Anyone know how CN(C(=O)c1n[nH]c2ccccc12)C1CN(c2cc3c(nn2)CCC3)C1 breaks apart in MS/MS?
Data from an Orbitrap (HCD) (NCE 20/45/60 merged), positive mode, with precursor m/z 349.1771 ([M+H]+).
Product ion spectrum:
92.0491 [21] 97.0392 [31] 119.0600 [27][C7H7N2+] 131.0600 [47][C8H7N2+] 145.0393 [60][C8H5N2O+] 146.0710 [58][C8H8N3+] 147.0912 [21][C9H11N2+] 148.0866 [33][C8H10N3+] 157.0759 [25][C10H9N2+] 158.0711 [22][C9H8N3+] 160.0866 [66][C9H10N3+] 174.1025 [834][C10H12N3+] 198.1024 [21][C12H12N3+] 205.1447 [81][C11H17N4+] 214.0977 [44][C12H12N3O+] 349.1765 [1000][C19H21N6O+]
